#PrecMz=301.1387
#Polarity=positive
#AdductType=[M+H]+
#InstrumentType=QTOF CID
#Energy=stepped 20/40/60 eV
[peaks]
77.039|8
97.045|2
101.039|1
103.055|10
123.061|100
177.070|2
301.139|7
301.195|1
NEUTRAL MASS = 300.1308
PRECURSOR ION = C14H22FN2O2S+
FORMULA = C14H21FN2O2S
RDBE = 5
SMILES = CCNS(=O)(=O)C1CCN(Cc2ccc(F)cc2C)C1
